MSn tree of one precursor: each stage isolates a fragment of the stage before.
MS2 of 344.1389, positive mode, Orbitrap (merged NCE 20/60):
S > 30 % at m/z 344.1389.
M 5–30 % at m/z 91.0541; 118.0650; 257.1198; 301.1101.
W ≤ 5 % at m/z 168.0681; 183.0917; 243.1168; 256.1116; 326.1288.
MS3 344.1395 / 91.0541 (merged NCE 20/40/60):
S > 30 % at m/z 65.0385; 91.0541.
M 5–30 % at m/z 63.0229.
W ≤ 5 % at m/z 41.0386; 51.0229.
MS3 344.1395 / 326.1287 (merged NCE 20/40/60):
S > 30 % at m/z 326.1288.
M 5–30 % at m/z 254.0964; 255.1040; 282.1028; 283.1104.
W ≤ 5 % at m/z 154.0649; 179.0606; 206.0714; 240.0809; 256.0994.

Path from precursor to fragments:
C21H18N3O2+, minus C14H11N3O2 gives C7H7+
C21H18N3O2+, minus H2O gives C21H16N3O+
Q: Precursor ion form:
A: [M+H]+
Q: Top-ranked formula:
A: C21H17N3O2
Q: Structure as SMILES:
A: Cc1ccc(-c2cc(C(=O)O)c3c(-c4ccc(C)cc4)[nH]nc3n2)cc1
